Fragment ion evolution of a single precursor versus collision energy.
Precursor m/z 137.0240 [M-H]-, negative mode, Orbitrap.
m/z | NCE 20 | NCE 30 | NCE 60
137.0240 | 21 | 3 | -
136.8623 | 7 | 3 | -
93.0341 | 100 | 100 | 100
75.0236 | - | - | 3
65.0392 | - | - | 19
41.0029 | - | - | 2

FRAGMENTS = 93.0341 C6H5O-; 65.0392 C5H5-
FORMULA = C7H6O3
CLASS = Benzenoids > Benzene and substituted derivatives > Benzoic acids and derivatives
NP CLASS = Shikimates and Phenylpropanoids; Phenolic acids (C6-C1); Simple phenolic acids
SMILES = O=C(O)c1ccc(O)cc1
NAME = 4-HYDROXYBENZOIC ACID
